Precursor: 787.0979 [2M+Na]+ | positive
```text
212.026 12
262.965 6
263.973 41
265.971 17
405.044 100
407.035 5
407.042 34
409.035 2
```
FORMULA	C20H15ClN2O2S
SMILES	O=S(Cc1nc(-c2ccccc2Cl)no1)Cc1cccc2ccccc12
NAME	3-(2-chlorophenyl)-5-{[(naphthalen-1-yl)methanesulfinyl]methyl}-1,2,4-oxadiazole
INSTRUMENT	Bruker timsTOF Pro 2
COLLISION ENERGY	40 eV
CCS	257.5
